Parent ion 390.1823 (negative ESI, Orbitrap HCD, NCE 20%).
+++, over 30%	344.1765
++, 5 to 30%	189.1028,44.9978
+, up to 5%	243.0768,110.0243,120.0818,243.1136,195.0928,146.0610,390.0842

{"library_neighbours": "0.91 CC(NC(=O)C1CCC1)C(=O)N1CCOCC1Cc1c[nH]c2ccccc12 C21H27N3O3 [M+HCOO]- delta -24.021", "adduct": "[M+HCOO]-", "formula": "C22H23N3O", "precursor_ion": "C23H24N3O3-", "fragments": "344.1765 C22H22N3O-, 189.1028 C11H13N2O-", "neutral_losses": "CH2O2 (formic acid from the adduct) to 344.1765", "rdbe": "13", "smiles": "Cc1ccc(NC(=O)N2CCn3cccc3C2c2ccccc2)cc1C"}
